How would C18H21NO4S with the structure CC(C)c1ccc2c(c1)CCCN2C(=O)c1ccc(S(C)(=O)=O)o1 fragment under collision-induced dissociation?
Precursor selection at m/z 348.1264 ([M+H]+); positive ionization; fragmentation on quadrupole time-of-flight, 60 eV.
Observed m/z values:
82.005/21, 111.008/100, 115.055/45 <C9H7+>, 117.058/21, 118.066/27, 132.045/78 <C8H6NO+>, 132.081/96 <C9H10N+>, 133.089/35 <C9H11N+>, 142.066/57 <C10H8N+>, 170.061/85, 170.097/27 <C12H12N+>, 172.991/38 <C6H5O4S+>
